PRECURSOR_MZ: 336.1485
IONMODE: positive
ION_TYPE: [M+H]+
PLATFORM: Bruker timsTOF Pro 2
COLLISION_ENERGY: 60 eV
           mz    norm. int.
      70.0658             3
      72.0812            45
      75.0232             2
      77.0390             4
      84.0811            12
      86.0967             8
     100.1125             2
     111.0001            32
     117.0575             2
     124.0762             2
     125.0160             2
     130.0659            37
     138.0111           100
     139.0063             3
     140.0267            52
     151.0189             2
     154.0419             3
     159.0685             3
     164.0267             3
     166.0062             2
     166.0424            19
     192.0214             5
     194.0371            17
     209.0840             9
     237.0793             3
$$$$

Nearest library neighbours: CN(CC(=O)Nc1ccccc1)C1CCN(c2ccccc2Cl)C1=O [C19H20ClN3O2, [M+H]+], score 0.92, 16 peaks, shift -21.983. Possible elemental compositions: C13H23FN3O4P (+0.6 ppm), C12H19F2N5O4 (+2.1 ppm), C17H22ClN3O2 (+3.5 ppm), C10H16F3N9O (-5.3 ppm), C14H26Cl2F3N (+5.3 ppm); 46 CHNOPSFCl formulas within 10 ppm. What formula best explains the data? C17H22ClN3O2. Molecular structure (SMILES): CCN1CCCN(C2CCN(c3ccccc3Cl)C2=O)CC1=O.
